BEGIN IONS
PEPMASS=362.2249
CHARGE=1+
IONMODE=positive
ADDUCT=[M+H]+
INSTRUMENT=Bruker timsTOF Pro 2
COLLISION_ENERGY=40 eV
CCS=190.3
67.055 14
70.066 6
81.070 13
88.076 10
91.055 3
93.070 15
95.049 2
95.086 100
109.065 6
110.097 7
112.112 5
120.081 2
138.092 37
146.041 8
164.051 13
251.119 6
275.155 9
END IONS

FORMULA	C20H28FN3O2
SMILES	O=C(NCC(c1ccccc1F)N1CCOCC1)N1CCC(C2CC2)C1
NAME	3-cyclopropyl-N-[2-(2-fluorophenyl)-2-(morpholin-4-yl)ethyl]pyrrolidine-1-carboxamide
